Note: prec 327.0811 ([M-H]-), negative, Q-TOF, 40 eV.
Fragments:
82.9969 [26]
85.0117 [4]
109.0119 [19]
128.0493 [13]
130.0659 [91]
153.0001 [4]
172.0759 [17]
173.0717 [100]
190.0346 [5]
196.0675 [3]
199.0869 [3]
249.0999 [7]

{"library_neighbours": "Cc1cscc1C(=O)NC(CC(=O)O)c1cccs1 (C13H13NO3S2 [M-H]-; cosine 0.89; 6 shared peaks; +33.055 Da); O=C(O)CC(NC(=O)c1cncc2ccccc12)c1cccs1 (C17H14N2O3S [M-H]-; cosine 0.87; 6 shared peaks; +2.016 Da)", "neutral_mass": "328.0882", "formula": "C17H16N2O3S", "fragments": "173.0717 C10H9N2O-, 172.0759 C11H10NO-, 153.0001 C7H5O2S-, 130.0659 C9H8N-, 128.0493 C9H6N-, 109.0119 C6H5S-, 85.0117 C4H5S-, 82.9969 C4H3S-", "name": "3-[(1-methyl-1H-indol-3-yl)formamido]-3-(thiophen-2-yl)propanoic acid", "smiles": "c12ccccc1c(C(=O)NC(CC(=O)O)c1cccs1)cn2C"}
